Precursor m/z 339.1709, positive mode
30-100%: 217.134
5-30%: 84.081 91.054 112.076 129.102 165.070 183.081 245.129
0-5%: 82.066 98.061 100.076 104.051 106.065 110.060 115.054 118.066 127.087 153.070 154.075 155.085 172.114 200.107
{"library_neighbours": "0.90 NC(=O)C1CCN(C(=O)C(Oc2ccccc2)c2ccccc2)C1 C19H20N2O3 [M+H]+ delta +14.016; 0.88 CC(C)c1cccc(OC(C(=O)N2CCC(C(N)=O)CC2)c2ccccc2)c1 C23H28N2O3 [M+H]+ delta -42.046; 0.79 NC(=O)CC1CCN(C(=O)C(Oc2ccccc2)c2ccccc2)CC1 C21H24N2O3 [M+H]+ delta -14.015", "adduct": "[M+H]+", "formula": "C20H22N2O3", "fragments": "217.134 C13H17N2O+, 129.102 C6H13N2O+, 91.054 C7H7+", "rdbe": "11", "name": "1-(2-phenoxy-2-phenylacetyl)piperidine-3-carboxamide", "smiles": "NC(=O)C1CCCN(C(=O)C(Oc2ccccc2)c2ccccc2)C1", "instrument": "Bruker timsTOF Pro 2", "collision_energy": "20/40/60 eV combined", "ccs": "177.8"}
